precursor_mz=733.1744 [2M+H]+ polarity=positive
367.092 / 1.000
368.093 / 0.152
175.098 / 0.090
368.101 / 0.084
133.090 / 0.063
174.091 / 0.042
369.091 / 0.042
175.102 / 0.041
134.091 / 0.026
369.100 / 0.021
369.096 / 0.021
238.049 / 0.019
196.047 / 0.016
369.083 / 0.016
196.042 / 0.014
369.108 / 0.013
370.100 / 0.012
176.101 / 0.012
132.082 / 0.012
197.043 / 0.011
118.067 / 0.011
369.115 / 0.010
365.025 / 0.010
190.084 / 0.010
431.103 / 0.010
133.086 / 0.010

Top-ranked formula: C17H16F2N2O3S. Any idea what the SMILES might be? CC1Cc2cc(S(=O)(=O)Nc3ccc(F)c(F)c3)ccc2N1C(C)=O. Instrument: Bruker timsTOF Pro 2. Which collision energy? 20/40/60 eV combined. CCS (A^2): 252.6.
